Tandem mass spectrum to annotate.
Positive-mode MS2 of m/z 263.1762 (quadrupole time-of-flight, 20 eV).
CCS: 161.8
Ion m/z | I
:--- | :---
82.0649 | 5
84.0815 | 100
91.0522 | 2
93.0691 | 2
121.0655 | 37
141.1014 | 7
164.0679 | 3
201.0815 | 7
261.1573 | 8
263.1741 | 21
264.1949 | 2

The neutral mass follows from [M+H]+ as 263.1762 - 1.0073 = 262.1689 Da.
Elemental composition C15H22N2O2 (+3.0 ppm, RDBE 6), picked from 8 formulas within 10 ppm.
Main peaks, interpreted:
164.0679 C9H10NO2+, loss of C6H13N
141.1014 C7H13N2O+, loss of C8H10O
121.0655 C8H9O+, loss of C7H14N2O
82.0649 C5H8N+, loss of C10H15NO2
Candidate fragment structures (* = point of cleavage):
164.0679 *OC(CNC(*)=O)c1ccccc1
141.1014 *C(*)CNC(=O)N1CCCC1
Thus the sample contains N-(2-ethoxy-2-phenylethyl)pyrrolidine-1-carboxamide (C15H22N2O2), drawn as c1cccc(C(CNC(=O)N2CCCC2)OCC)c1.
